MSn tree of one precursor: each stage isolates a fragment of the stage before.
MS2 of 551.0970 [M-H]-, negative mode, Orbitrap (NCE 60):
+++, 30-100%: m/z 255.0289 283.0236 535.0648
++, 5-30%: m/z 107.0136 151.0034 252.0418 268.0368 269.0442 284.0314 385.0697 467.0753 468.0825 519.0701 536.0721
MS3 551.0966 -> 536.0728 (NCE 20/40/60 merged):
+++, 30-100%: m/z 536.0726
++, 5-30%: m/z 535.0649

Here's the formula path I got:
C31H19O10- -(CH3)-> C30H16O10-
FORMULA: C31H20O10
NAME: 4'-O-Methylochnaflavone
SMILES: COc1ccc(-c2cc(=O)c3c(O)cc(O)cc3o2)cc1Oc1ccc(-c2cc(=O)c3c(O)cc(O)cc3o2)cc1
